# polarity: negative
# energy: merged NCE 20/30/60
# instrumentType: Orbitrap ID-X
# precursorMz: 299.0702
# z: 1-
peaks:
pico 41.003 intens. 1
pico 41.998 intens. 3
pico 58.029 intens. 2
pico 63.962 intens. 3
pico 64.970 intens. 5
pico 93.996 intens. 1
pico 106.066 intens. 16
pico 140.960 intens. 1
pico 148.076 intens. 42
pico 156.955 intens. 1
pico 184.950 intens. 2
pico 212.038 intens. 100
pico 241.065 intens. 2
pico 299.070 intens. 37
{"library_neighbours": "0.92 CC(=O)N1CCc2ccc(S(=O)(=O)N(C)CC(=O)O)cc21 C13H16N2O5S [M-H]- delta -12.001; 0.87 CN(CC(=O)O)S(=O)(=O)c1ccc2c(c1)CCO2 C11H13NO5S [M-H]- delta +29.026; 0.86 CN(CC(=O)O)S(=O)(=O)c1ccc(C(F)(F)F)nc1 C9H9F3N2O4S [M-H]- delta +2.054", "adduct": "[M-H]-", "neutral_mass": "300.0780", "formula": "C12H16N2O5S", "fragments": "212.038 C9H10NO3S-; 148.076 C9H10NO-; 106.066 C7H8N-; 64.970 HO2S-; 41.998 CNO-", "diagnostic_ions": "41.998 = cyanate", "groups": "carboxylic acid; amide; sulfonamide; benzene ring", "smiles": "CC(=O)Nc1ccc(C)c(S(=O)(=O)N(C)CC(=O)O)c1"}
